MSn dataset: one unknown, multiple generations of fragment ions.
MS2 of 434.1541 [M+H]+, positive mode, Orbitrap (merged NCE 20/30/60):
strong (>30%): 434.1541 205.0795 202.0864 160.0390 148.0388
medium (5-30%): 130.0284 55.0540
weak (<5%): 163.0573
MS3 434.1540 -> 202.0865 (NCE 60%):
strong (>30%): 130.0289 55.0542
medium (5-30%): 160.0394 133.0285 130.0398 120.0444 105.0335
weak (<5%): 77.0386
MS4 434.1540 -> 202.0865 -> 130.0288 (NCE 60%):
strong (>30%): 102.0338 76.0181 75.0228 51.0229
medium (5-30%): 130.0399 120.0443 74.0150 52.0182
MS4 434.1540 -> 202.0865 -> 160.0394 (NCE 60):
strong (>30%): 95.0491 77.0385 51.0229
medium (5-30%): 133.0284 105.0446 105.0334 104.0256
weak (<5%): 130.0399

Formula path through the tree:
C24H24N3O3S+ -(C12H12N2OS)-> C12H12NO2+ -(C4H8O)-> C8H4NO+
C24H24N3O3S+ -(C12H12N2OS)-> C12H12NO2+ -(C3H6)-> C9H6NO2+
Which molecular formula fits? C24H23N3O3S. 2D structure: Cc1ccc(-c2nc(NC(=O)C(C(C)C)N3C(=O)c4ccccc4C3=O)sc2C)cc1.
